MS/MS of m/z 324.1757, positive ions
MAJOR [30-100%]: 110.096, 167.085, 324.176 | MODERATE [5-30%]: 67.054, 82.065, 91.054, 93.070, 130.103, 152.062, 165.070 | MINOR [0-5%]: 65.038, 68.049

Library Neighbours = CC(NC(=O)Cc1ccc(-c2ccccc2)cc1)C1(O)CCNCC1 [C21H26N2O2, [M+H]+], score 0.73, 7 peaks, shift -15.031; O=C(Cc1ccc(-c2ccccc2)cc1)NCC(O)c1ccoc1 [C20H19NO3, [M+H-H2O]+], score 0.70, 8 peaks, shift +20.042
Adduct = [M+H]+
Candidate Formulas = C21H22FNO (-0.4 ppm), C12H25N3O7 (-2.6 ppm), C8H21F4N7O2 (-2.7 ppm), C24H21N (+3.2 ppm), C18H23F2NO2 (-3.9 ppm); 14 CHNOPSFCl formulas within 5 ppm
Formula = C21H22FNO
Smiles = O=C(Cc1ccc(-c2ccccc2)cc1)N1C2CCC1CC(F)C2
Instrument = Orbitrap ID-X, MSn scans merged into one pseudo-MS2
Collision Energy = NCE 20/40/45/60 merged
